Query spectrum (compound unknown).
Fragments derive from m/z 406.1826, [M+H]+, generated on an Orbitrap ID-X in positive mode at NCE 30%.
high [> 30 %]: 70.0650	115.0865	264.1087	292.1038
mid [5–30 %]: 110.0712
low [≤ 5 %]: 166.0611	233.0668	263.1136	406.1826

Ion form [M+H]+; neutral M computed as 406.1826 - 1.0073 = 405.1753.
Mass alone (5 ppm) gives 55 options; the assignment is C17H23N7O5, error -1.8 ppm, RDBE 10.
Fragment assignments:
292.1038 C12H14N5O4+, loss of C5H10N2O
264.1087 C11H14N5O3+, loss of C6H10N2O2
115.0865 C5H11N2O+, loss of C12H13N5O4
110.0712 C5H8N3+, loss of C12H16N4O5; histidine immonium
70.0650 C4H8N+, loss of C13H16N6O5; pyrrolinium (proline/pyrrolidine immonium)
Substructure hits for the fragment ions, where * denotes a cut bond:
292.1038 *C(=O)C(Cc1cnc[nH]1)NC(=O)C1CC(=O)N(C)C(=O)N1
264.1087 *C(Cc1cnc[nH]1)NC(=O)C1CC(=O)N(C)C(=O)N1
115.0865 *N1CCCC1C(N)=O
110.0712 *NC(*)Cc1cnc[nH]1
The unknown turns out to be Taltirelin; its formula is C17H23N7O5 and its SMILES is CN1C(=O)CC(C(=O)NC(Cc2cnc[nH]2)C(=O)N2CCCC2C(N)=O)NC1=O.
Identify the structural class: Amino acids, peptides, and analogues
